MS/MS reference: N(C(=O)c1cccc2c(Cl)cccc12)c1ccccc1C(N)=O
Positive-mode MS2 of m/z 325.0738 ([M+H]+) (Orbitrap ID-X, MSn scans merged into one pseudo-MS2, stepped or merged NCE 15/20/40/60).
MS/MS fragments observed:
308.0474; 100 / 189.0214; 52 / 189.0102; 90 / 179.0258; 19 / 161.0153; 7 / 146.0235; 54 / 144.0569; 2 / 126.0464; 53 / 125.0386; 2 / 90.0337; 11 / 63.0229; 2
